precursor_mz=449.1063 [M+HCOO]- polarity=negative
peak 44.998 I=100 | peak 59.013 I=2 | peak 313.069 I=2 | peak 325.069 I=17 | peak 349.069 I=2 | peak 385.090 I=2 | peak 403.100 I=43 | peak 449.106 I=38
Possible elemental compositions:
C25H21FS2 (+3.0 ppm), C21H21FO5S (-3.2 ppm), C16H20Cl2F2N6 (-3.4 ppm); 97 CHNOPSFCl formulas within 5 ppm
Deduce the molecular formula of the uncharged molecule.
C21H21FO5S
Peak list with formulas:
403.100 C21H20FO5S-
Can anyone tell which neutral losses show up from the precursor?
CH2O2 (formic acid from the adduct) to 403.100
Does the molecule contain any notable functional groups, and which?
alcohol; benzene ring; thiophene; aryl fluoride
Identify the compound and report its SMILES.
OCC1OC(c2ccc(F)c(Cc3cc4ccccc4s3)c2)C(O)C(O)C1O
State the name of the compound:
Ipragliflozin
Which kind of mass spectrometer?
Orbitrap ID-X
Which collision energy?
merged NCE 15/20/30/60
